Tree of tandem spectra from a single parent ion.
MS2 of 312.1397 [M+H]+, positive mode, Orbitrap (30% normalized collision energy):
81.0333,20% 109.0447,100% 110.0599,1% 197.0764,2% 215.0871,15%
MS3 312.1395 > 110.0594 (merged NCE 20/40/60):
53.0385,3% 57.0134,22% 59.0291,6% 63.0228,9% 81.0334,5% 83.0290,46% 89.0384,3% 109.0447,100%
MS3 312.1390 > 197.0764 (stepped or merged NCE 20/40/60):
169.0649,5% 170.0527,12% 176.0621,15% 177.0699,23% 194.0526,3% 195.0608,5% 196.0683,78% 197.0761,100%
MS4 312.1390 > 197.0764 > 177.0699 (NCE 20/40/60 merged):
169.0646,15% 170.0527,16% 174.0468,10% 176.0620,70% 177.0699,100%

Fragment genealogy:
C19H19FNO2+ -(C13H11FO)-> C6H8NO+
C19H19FNO2+ -(C5H9NO2)-> C14H10F+ -(FH)-> C14H9+
formula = C19H18FNO2
smiles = Fc1ccc(COc2ccccc2CNCc2ccco2)cc1
